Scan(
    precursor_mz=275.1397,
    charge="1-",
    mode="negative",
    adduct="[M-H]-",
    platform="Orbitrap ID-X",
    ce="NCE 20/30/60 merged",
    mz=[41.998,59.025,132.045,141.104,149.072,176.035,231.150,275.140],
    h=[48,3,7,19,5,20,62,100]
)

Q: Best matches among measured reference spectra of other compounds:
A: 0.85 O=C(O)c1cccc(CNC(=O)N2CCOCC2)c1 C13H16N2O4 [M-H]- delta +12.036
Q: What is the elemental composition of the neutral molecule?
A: C15H20N2O3
Q: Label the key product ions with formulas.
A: 231.150 C14H19N2O-; 176.035 C9H6NO3-; 41.998 CNO-
Q: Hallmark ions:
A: 41.998 = cyanate
Q: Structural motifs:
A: carboxylic acid; urea; benzene ring; pyrrolidine
Q: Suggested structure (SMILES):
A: CC1(C)CCCN1C(=O)NCc1cccc(C(=O)O)c1
